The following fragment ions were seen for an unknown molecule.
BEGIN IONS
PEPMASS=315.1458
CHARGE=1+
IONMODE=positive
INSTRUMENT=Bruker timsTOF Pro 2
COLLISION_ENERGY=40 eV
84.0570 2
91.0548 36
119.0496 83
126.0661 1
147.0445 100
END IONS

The [M+H]+ assignment implies a neutral mass of 315.1458 - 1.0073 = 314.1385 Da.
Of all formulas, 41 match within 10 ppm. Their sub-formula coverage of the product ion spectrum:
C9H18N10OS -0.2 ppm, 100%
C13H19FN4O4 -1.6 ppm, 100%
C16H18N4O3 +2.0 ppm, 100%
Tied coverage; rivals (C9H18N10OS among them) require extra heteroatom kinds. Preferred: C16H18N4O3, +2.0 ppm, RDBE 10.
Which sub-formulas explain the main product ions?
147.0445 C9H7O2+, loss of C7H12N4O
119.0496 C8H7O+, loss of C8H12N4O2
91.0548 C7H7+, loss of C9H12N4O3; benzyl/tropylium
Confirmed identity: 4-(1,3-dihydro-2-benzofuran-5-carbonyl)-3-(1-methyl-1H-1,2,4-triazol-5-yl)morpholine, C16H18N4O3, Cn1ncnc1C1COCCN1C(=O)c1ccc2c(c1)COC2
